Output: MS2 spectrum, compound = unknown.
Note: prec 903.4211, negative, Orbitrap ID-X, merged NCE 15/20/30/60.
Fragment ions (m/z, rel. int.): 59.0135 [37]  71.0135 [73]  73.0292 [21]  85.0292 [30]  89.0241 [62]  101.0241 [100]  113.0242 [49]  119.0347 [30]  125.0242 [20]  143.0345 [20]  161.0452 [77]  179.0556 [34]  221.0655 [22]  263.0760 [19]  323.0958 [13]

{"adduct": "[M+HCOO]-", "formula": "C42H66O18", "smiles": "O(C1CCC2(C)C(CCC3C2CCC2(C)C(C4=CC(=O)OC4)CCC32O)C1)C1OC(C)C(OC2OC(COC3OC(CO)C(O)C(O)C3O)C(O)C(O)C2O)C(OC)C1O", "name": "Thevetin B", "reported_from": "Thevetia peruviana, Thevetia neriifolia, Cerbera manghas, Nerium oleander and others"}
